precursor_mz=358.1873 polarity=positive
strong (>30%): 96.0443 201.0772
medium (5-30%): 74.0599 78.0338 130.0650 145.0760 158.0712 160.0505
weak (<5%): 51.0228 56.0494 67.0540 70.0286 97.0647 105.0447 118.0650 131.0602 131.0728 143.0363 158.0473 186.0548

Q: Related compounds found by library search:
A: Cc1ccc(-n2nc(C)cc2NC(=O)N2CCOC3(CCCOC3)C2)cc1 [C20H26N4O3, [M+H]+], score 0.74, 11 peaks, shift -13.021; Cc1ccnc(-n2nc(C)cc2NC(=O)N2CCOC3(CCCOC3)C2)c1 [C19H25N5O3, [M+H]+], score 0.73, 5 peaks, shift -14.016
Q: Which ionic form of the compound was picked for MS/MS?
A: [M+H]+
Q: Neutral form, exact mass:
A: 357.1801
Q: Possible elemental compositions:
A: C18H23N5O3 (-0.2 ppm), C15H27ClF3N3O (+1.5 ppm), C12H29Cl2N7O (-2.9 ppm); 23 CHNOPSFCl formulas within 5 ppm
Q: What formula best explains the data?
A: C18H23N5O3
Q: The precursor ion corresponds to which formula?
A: C18H24N5O3+
Q: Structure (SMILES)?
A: Cc1cc(NC(=O)N2CCOC3(CCCOC3)C2)n(-c2ccccn2)n1
Q: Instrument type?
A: Orbitrap ID-X
Q: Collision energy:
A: NCE 60
